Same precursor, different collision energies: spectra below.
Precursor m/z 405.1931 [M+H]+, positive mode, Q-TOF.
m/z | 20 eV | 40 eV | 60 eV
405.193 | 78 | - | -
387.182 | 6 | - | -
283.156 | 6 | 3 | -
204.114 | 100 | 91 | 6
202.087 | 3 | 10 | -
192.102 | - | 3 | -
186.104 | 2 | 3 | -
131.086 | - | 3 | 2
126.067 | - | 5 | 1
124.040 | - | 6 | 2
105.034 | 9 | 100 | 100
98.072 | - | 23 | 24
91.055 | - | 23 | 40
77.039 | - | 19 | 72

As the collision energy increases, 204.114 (C11H14N3O+) gives way to 105.034 (C7H5O+) as the dominant ion.
Fragments: 204.114 C11H14N3O+; 105.034 C7H5O+; 98.072 C4H8N3+; 91.055 C7H7+; 77.039 C6H5+
Formula: C23H24N4O3
Smiles: CC(CNC(=O)c1ccccc1)c1noc(C2CCN(Cc3ccccc3)C2=O)n1
